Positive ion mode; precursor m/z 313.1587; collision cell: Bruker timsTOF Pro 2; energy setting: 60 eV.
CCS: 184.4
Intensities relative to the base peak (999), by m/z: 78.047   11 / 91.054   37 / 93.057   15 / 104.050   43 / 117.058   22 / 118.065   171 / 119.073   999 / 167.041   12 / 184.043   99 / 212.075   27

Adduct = [M+H]+
Formula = C15H24N2O3S
Smiles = CCS(=O)(=O)c1ccc(N(C)CC(=O)NC(C)(C)C)cc1
